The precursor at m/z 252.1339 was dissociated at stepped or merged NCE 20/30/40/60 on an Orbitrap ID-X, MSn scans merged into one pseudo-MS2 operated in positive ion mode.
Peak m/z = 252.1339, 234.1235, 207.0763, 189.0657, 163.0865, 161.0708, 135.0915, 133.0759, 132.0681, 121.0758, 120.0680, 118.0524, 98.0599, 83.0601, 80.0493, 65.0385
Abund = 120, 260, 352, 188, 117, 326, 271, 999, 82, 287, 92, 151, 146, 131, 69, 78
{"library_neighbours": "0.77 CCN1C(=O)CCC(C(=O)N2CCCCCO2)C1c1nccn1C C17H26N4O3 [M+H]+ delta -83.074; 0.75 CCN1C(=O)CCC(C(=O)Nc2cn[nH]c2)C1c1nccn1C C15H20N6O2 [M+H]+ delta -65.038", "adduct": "[M+H]+", "candidate_formulas": "C10H19F2N3S (-0.6 ppm), C12H17N3O3 (-1.5 ppm), C7H18ClN7O (+1.9 ppm)", "formula": "C12H17N3O3", "groups": "carboxylic acid; lactam; imidazole", "smiles": "CCN1C(=O)CCC(C(=O)O)C1c1nccn1C"}
